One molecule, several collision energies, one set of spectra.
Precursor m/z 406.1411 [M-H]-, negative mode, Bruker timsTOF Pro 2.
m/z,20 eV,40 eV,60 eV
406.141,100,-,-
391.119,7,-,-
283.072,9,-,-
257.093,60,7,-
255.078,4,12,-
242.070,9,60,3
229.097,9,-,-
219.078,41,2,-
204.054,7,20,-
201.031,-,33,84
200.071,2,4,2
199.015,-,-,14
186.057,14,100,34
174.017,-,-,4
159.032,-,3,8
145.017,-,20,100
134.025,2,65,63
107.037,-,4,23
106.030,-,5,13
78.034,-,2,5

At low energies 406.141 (C22H20N3O5-) dominates the spectrum; 145.017 (C8H3NO2-) does so at high energies.
- MS2 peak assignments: 257.093 C14H13N2O3-; 255.078 C14H11N2O3-; 219.078 C11H11N2O3-; 204.054 C10H8N2O3-; 201.031 C10H5N2O3-; 199.015 C10H3N2O3-; 186.057 C11H8NO2-; 145.017 C8H3NO2-
- Neutral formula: C22H21N3O5
- Propose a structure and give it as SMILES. C=CCN1C(=O)c2ccc(C(=O)N(C)CC(=O)Nc3ccc(OC)cc3)cc2C1=O
